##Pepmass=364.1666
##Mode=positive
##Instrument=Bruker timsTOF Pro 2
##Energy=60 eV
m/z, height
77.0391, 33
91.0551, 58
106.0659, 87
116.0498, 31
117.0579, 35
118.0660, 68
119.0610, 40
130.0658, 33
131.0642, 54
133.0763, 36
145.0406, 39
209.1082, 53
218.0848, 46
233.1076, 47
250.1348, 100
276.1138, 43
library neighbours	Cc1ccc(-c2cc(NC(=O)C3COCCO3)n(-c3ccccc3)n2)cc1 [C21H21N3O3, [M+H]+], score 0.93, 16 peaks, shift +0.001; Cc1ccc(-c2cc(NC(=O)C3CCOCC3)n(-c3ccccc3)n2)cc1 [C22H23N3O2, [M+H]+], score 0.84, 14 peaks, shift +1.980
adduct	[M+H]+
formula	C21H21N3O3
smiles	O=C(Nc1cc(-c2cccc(C)c2)nn1-c1ccccc1)C1COCCO1
